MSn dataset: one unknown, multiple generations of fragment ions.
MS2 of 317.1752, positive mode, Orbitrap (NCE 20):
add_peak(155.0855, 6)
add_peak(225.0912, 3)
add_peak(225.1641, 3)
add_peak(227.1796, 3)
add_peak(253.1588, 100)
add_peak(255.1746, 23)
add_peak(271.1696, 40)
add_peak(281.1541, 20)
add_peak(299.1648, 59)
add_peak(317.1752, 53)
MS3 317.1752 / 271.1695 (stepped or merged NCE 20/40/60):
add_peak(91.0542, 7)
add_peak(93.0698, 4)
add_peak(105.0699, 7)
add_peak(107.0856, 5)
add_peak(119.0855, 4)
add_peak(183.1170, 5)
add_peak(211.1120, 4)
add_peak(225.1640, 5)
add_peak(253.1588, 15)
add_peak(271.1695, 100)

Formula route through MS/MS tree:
C19H25O4+, minus CH2O2 gives C18H23O2+
1. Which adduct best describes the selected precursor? [M+H]+
2. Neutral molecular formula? C19H24O4
3. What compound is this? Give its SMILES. C=CC1(C)C=C2C(=O)OC(=O)C3=C(CCCC3(C)C)C2(O)CC1
